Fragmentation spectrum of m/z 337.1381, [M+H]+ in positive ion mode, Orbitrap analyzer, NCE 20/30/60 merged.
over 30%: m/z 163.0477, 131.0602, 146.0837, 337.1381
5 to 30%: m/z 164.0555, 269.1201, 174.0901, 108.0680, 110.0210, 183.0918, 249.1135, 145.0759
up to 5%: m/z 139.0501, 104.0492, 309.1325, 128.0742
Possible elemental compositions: C17H21FN2O2S (+0.1 ppm), C15H15F3N6 (-0.6 ppm), C12H22ClFN6S (+2.7 ppm); 32 CHNOPSFCl formulas within 5 ppm. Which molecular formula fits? C15H15F3N6. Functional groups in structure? aniline nitrogen; benzene ring; pyrazole; trifluoromethyl. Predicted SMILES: CNc1cccc(-c2cn(Cc3cc(C(F)(F)F)nn3C)nn2)c1.
